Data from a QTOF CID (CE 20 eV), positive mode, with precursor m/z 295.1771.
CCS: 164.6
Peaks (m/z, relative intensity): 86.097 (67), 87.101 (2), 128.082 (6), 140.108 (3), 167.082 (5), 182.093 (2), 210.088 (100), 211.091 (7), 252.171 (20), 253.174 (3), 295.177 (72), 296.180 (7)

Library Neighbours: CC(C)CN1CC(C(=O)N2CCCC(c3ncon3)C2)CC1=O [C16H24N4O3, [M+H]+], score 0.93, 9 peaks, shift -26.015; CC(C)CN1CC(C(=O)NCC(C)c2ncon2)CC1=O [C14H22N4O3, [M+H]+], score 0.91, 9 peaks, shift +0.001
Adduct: [M+H]+
Formula: C14H22N4O3
Neutral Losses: CHNO (isocyanic acid) to 252.171
Name: N-methyl-1-(2-methylpropyl)-N-[2-(1,2,4-oxadiazol-3-yl)ethyl]-5-oxopyrrolidine-3-carboxamide
Smiles: CC(C)CN1CC(C(=O)N(C)CCc2ncon2)CC1=O
